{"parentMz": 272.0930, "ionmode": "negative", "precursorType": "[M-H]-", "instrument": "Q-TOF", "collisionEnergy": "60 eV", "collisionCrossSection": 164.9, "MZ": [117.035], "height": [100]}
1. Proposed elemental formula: C15H15NO4
2. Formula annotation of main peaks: 117.035 C8H5O-
3. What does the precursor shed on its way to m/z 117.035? C7H9NO3
4. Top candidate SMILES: O=C(O)C1CCCN(C(=O)c2coc3ccccc23)C1
